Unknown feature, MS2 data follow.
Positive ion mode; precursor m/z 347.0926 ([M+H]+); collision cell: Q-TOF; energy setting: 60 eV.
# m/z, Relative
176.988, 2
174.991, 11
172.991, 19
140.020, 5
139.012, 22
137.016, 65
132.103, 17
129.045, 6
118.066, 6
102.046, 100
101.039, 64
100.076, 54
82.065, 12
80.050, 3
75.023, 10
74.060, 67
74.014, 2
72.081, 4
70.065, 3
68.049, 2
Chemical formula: C15H20Cl2N2O3. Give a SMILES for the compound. COCC1CN(C(=O)NC(C)c2cccc(Cl)c2Cl)CCO1.
